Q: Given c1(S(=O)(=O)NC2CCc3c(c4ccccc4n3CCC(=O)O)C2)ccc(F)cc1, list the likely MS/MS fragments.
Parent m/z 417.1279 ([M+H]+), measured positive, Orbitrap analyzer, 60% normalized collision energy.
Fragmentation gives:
tall: 182.096,169.089,242.118 | medium: 168.081,180.081,216.102,170.096,167.073,156.081 | short: 143.073,200.107,215.094,165.070,119.085,181.087,144.080,174.091,158.991
